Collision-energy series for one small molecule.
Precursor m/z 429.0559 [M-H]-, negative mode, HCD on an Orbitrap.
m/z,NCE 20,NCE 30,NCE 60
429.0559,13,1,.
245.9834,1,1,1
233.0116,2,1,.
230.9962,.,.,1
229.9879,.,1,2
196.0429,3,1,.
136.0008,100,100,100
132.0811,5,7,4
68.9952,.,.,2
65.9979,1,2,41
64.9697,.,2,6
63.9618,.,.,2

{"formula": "C18H17F3N2O3S2", "smiles": "N(CC(C)c1ccccc1)S(=O)(=O)c1cc(-c2cc(C(F)(F)F)on2)sc1C"}
